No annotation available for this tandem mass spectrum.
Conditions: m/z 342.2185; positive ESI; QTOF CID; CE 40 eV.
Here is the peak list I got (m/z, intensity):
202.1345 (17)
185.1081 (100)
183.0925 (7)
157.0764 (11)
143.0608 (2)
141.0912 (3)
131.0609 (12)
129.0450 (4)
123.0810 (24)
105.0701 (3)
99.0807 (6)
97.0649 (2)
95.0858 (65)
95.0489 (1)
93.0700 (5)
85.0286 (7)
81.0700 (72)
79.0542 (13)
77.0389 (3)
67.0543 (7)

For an [M+H]+ ion, the uncharged species has mass 342.2185 - 1.0073 = 341.2112 Da.
Neutral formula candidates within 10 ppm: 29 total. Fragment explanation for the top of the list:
C11H29FN7O2P +2.3 ppm, 79%
C20H27N3O2 +2.6 ppm, 100%
C10H25F2N9O2 +3.8 ppm, 82%
C20H27N3O2 (+2.6 ppm, RDBE 9) gives the best fit to the product ions.
The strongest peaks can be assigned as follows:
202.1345 C12H16N3+, loss of C8H12O2
185.1081 C12H13N2+, loss of C8H15NO2
123.0810 C8H11O+, loss of C12H17N3O
95.0858 C7H11+, loss of C13H17N3O2
81.0700 C6H9+, loss of C14H19N3O2
Fragments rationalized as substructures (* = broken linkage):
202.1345 *NC1CCN(c2ccc(C#N)cc2)CC1
185.1081 *C1CCN(c2ccc(C#N)cc2)CC1
Verdict: CC1CCC(CCC(=O)NC2CCN(c3ccc(C#N)cc3)CC2)O1 (formula C20H27N3O2).
